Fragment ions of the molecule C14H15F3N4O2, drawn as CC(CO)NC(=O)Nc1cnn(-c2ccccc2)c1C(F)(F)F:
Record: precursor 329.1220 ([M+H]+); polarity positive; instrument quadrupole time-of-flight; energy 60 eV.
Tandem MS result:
intense (30-100%)	77.039 107.030 134.040 159.035 161.051 179.043 188.062 214.041
moderate (5-30%)	104.049 109.045 141.045 142.053
